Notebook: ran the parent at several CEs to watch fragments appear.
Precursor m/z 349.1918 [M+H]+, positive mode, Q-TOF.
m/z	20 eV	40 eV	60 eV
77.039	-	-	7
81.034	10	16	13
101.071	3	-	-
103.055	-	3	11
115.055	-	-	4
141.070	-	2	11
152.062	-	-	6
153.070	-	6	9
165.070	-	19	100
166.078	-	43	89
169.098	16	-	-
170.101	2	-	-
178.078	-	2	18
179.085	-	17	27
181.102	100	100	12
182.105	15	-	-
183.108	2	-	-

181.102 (C14H13+) rules the low-energy spectrum, and 165.070 (C13H9+) rules the high-energy one.
FRAGMENTS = 181.102 C14H13+; 179.085 C14H11+; 178.078 C14H10+; 169.098 C8H13N2O2+; 166.078 C13H10+; 165.070 C13H9+; 103.055 C8H7+; 81.034 C5H5O+
FORMULA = C22H24N2O2
SMILES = CC(NCC(=O)N(C)Cc1ccco1)c1ccc(-c2ccccc2)cc1
NAME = 2-[(1-{[1,1'-biphenyl]-4-yl}ethyl)amino]-N-[(furan-2-yl)methyl]-N-methylacetamide
